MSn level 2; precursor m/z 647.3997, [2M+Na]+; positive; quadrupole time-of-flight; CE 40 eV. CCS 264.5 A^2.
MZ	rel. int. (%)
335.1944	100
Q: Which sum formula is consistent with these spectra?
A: C16H28N2O4
Q: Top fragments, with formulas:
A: 335.1944 C16H28N2NaO4+
